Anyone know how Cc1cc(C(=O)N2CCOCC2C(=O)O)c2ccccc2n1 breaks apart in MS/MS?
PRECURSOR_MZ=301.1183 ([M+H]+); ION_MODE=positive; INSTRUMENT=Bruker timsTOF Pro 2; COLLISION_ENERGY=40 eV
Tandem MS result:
{"m_z": [129.058, 142.066, 143.073, 144.081, 157.089, 158.096, 169.086, 170.093, 172.076, 185.108, 188.071, 225.103, 229.134, 257.129, 273.124, 301.119],
 "rel": [0.05, 0.05, 0.39, 1.00, 0.08, 0.16, 0.05, 0.06, 0.29, 0.06, 0.31, 0.05, 0.07, 0.22, 0.07, 0.15]}
